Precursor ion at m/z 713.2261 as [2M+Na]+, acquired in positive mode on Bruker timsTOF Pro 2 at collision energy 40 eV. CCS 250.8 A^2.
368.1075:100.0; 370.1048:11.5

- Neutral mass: 345.1181
- What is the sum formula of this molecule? C14H23N3O3S2
- Peak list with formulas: 368.1075 C14H23N3NaO3S2+
